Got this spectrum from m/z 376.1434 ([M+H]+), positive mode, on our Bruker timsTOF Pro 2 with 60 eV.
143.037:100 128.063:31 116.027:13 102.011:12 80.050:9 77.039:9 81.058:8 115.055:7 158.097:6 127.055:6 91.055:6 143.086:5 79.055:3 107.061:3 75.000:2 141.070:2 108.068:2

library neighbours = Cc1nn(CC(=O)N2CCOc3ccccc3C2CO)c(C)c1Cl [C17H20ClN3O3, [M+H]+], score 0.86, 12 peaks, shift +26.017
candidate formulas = C10H15F6N9 (+1.8 ppm), C19H22ClN3O3 (+3.1 ppm), C14H28ClF2N3S2 (-5.3 ppm); 96 CHNOPSFCl formulas within 10 ppm
formula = C19H22ClN3O3
fragments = 158.097 C11H12N+; 143.037 C6H8ClN2+; 128.063 C10H8+; 127.055 C10H7+; 115.055 C9H7+; 81.058 C5H7N+; 80.050 C5H6N+; 77.039 C6H5+
smiles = Cc1nn(CC(=O)N2CCC(C(=O)O)(c3ccccc3)CC2)c(C)c1Cl
